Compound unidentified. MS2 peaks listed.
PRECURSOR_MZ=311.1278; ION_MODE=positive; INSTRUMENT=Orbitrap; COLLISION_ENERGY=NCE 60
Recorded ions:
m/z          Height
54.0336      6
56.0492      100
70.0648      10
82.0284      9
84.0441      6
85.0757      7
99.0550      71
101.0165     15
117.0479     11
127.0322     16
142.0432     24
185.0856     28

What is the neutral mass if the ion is [M+H]+? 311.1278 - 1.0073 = 310.1205 Da.
Entry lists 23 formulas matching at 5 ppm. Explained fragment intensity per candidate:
C9H16F2N6O4 +1.3 ppm, 86%
C11H22N2O6S +2.1 ppm, 83%
C12H18N6O2S -2.2 ppm, 91%
C12H24ClN2O3P -2.5 ppm, 78%
Selected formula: C12H18N6O2S (error -2.2 ppm, RDBE 7).
Here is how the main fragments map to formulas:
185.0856 C7H13N4S+, loss of C5H6N2O2
142.0432 C5H8N3S+, loss of C7H11N3O2
127.0322 C5H7N2S+, loss of C7H12N4O2
99.0550 C4H7N2O+, loss of C8H12N4OS
56.0492 C3H6N+, loss of C9H13N5O2S
Which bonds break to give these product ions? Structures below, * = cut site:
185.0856 *N1CCN(c2nc(C)ns2)CC1
99.0550 *C1(NC(N)=O)CC1
56.0492 *NC1(*)CC1
Assigned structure Cc1nsc(N2CCN(C(=O)C3(NC(N)=O)CC3)CC2)n1; molecular formula C12H18N6O2S.
